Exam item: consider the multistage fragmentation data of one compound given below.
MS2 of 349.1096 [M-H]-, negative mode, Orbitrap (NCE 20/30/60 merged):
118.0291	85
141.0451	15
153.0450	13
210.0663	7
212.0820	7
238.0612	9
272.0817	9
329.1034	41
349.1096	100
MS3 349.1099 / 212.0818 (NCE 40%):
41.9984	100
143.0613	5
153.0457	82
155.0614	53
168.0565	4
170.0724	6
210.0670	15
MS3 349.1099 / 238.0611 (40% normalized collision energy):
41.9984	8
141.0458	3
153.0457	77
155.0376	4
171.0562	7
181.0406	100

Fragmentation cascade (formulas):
C19H14FN4O2-, minus C7H4FNO gives C12H10N3O-
C19H14FN4O2-, minus C6H6FN gives C13H8N3O2-
formula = C19H15FN4O2
smiles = Cc1nnc(-c2ccc3ccn(CC(=O)Nc4ccccc4F)c3c2)o1
